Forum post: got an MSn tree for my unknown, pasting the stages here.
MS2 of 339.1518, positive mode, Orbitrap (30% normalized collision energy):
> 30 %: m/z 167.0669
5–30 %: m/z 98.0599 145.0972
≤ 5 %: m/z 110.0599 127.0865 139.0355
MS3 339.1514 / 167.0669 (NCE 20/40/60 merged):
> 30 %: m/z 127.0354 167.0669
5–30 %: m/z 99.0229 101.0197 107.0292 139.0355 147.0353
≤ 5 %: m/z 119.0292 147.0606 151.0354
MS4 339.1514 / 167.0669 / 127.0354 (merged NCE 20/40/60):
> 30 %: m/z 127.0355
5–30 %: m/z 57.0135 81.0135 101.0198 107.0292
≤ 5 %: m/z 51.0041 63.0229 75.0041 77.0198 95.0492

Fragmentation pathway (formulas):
C17H21F2N2O3+, minus C7H12N2O3 gives C10H9F2+, minus C3H4 gives C7H5F2+
Which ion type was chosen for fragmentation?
[M+H]+
Neutral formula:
C17H20F2N2O3
What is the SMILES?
NC(=O)C1(O)CCN(C(=O)C2(c3ccc(F)cc3F)CCC2)CC1
